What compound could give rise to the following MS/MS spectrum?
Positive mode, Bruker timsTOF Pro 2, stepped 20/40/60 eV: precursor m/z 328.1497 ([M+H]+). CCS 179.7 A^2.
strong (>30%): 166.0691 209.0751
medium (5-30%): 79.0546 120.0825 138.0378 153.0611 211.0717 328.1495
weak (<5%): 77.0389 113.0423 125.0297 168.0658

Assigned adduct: [M+H]+. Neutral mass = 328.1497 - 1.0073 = 327.1424 Da.
Accurate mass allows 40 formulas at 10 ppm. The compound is C15H22FN3O2S (+2.3 ppm, 6 rings plus double bonds).
Subformula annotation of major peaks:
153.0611 C8H11NS+, loss of C7H12FN2O2
120.0825 C5H11FNO+, loss of C10H12N2OS
Suggested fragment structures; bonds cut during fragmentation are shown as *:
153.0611 *Cc1nc2c(s1)CCCC2
120.0825 *N1CCC(F)(CO)C1
The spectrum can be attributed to 3-fluoro-3-(hydroxymethyl)-N-[2-(4,5,6,7-tetrahydro-1,3-benzothiazol-2-yl)ethyl]pyrrolidine-1-carboxamide, C15H22FN3O2S, O=C(NCCc1nc2c(s1)CCCC2)N1CCC(F)(CO)C1.
